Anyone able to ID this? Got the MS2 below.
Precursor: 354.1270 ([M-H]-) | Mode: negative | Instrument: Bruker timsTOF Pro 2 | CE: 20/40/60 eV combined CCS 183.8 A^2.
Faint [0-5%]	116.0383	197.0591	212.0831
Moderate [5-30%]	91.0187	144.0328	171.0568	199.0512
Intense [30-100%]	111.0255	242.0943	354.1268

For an [M-H]- ion, the uncharged species has mass 354.1270 + 1.0073 = 355.1343 Da.
Of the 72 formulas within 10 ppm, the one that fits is C19H18FN3O3 (+3.0 ppm, RDBE 12).
How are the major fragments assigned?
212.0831 C12H10N3O-, loss of C7H7FO2
199.0512 C11H7N2O2-, loss of C8H10FNO
171.0568 C10H7N2O-, loss of C9H10FNO2
144.0328 C8H4N2O-, loss of C11H13FNO2
116.0383 C7H4N2-, loss of C12H13FNO3
111.0255 C6H4FO-, loss of C13H13N3O2
91.0187 C6H3O-, loss of C13H14FN3O2
The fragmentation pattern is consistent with O=C(CCc1nc2ccccc2c(=O)[nH]1)NCCOc1ccccc1F, formula C19H18FN3O3.
